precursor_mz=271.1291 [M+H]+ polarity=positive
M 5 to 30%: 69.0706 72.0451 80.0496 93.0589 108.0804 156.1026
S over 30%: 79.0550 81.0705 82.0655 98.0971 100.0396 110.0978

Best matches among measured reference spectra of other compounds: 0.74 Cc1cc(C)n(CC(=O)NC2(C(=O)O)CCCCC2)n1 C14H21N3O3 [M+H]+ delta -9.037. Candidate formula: C12H18N2O5. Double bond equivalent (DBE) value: 5. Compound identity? 4-methyl-1-(3-methyl-2-oxo-1,3-oxazolidine-4-carbonyl)piperidine-4-carboxylic acid. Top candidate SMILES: CN1C(=O)OCC1C(=O)N1CCC(C)(C(=O)O)CC1. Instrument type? Bruker timsTOF Pro 2. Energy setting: 60 eV. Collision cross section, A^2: 160.0.
